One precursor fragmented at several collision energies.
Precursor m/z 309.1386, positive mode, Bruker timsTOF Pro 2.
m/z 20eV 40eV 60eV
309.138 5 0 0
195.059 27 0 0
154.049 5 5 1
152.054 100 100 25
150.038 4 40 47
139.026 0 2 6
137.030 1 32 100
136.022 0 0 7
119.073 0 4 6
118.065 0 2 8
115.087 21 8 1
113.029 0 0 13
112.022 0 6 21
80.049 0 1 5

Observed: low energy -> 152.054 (C8H10NS+) base peak; high energy -> 137.030 (C7H7NS+) base peak.
1. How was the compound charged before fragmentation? [M+H]+
2. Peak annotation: 195.059 C9H11N2OS+; 152.054 C8H10NS+; 150.038 C8H8NS+; 137.030 C7H7NS+; 115.087 C5H11N2O+; 113.029 C5H7NS+; 112.022 C5H6NS+
3. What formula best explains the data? C14H20N4O2S
4. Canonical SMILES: Cc1csc(C(NC(=O)NC2CCN(C)C2=O)C2CC2)n1
